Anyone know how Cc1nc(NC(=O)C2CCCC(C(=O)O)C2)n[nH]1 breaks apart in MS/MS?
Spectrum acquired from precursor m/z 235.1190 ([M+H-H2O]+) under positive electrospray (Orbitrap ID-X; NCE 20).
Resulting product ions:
dominant (> 30 %): 235.1191 | intermediate (5–30 %): 125.0458 207.1241 | minor (≤ 5 %): 99.0665 189.1134
